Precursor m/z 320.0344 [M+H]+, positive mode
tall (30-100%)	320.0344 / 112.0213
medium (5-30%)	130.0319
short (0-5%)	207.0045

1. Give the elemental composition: C14H13N3S3
2. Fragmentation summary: 207.0045 C9H7N2S2+, 112.0213 C5H6NS+
3. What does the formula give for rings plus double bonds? 10
4. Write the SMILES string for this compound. s1cc(CSc2ncnc3sc4c(c23)CCC4)nc1C
5. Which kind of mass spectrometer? Orbitrap ID-X
6. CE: 20% (normalized)
